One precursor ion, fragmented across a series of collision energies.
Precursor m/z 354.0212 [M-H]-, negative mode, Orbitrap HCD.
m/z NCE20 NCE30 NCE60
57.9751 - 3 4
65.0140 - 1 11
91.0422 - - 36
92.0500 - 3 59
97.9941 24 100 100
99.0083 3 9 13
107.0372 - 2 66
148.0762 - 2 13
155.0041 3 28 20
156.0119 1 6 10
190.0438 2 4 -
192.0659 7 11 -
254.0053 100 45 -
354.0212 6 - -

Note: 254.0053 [C9H8N3O2S2-] is the top peak at low CE, replaced by 97.9941 [C3H2N2S-] once the energy is high.
1. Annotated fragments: 254.0053 C9H8N3O2S2-; 192.0659 C10H10NO3-; 155.0041 C6H5NO2S-; 148.0762 C9H10NO-; 99.0083 C4H3O3-; 97.9941 C3H2N2S-; 92.0500 C6H6N-; 91.0422 C6H5N-
2. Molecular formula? C13H13N3O5S2
3. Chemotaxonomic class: Benzene and substituted derivatives / Benzenesulfonamides
4. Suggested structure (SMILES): O=C(O)CCC(=O)Nc1ccc(S(=O)(=O)Nc2nccs2)cc1
5. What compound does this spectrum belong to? succinylsulfathiazole
